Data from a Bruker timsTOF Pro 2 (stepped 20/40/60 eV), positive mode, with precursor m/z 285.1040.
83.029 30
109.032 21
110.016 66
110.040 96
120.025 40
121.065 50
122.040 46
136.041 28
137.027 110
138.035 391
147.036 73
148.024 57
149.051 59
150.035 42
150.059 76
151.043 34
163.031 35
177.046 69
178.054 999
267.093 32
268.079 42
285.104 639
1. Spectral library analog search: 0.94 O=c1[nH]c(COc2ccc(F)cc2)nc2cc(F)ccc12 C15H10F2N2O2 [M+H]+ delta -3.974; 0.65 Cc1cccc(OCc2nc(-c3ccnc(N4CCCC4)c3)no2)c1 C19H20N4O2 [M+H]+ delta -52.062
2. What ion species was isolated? [M+H]+
3. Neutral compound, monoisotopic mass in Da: 284.0961
4. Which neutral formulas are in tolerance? C16H13FN2O2 (+2.2 ppm), C9H21N2O4PS (+2.7 ppm), C15H18ClFO2 (-4.3 ppm), C11H19F2O4P (-7.7 ppm); 31 CHNOPSFCl formulas within 10 ppm
5. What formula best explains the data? C16H13FN2O2
6. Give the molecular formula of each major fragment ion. 178.054 C9H7FN2O+; 177.046 C9H6FN2O+; 150.059 C8H7FN2+; 149.051 C8H6FN2+; 147.036 C8H4FN2+
7. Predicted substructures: benzene ring; pyrimidine; aryl fluoride
8. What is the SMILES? Cc1ccccc1OCc1nc2cc(F)ccc2c(=O)[nH]1
